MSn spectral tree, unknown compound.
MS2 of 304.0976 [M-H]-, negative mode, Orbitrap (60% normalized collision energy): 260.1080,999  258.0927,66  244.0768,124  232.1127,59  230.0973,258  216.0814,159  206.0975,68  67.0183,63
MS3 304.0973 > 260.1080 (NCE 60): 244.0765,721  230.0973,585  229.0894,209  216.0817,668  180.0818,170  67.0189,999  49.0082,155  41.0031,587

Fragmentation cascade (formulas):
C19H14NO3- -(CO2)-> C18H14NO-
What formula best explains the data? C19H15NO3
Suggested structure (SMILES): O=C(O)c1c2c(nc3ccccc13)C(=Cc1ccco1)CCC2
